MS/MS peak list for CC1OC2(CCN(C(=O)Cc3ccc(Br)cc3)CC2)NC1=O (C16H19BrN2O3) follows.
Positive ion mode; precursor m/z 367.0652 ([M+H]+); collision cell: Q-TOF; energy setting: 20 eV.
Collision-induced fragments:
below 5%: 168.9659 350.0400. 5-30%: 70.0648 72.0446 83.0493 142.0864 171.1136 278.0177 295.0449 296.0286. above 30% of base peak: 82.0652 154.0867 367.0652.
Collision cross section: 183.9
